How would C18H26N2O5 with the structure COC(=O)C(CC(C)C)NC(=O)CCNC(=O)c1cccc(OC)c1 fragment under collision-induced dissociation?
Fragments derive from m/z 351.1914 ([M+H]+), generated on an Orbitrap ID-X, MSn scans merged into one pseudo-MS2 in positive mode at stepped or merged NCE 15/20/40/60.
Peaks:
51.023:66 64.031:93 77.038:237 86.096:103 92.026:217 95.049:121 107.049:101 121.065:173 125.060:277 135.044:999 206.081:598 351.191:62
